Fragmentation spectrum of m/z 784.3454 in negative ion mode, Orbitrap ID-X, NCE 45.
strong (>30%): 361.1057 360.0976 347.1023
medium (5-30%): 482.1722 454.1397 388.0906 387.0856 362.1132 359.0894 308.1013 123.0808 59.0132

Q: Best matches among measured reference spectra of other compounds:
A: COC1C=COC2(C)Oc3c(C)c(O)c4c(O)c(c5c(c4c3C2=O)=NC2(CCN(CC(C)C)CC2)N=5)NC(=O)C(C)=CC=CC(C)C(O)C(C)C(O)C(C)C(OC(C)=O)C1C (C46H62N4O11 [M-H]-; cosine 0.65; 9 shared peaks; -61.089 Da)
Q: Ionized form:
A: [M-H]-
Q: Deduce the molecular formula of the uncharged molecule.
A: C43H51N3O11
Q: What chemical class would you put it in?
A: Macrolactams
Q: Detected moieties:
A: ester; lactam; ketone; phenol; alcohol; methoxy; benzene ring
Q: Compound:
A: Rifaximin
Q: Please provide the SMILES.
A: O=C(C)OC1C(C)C(OC)C=COC2(C)Oc3c(C)c(O)c4c(O)c(c5c(nc6cc(C)ccn65)c4c3C2=O)NC(=O)C(C)=CC=CC(C)C(O)C(C)C(O)C1C
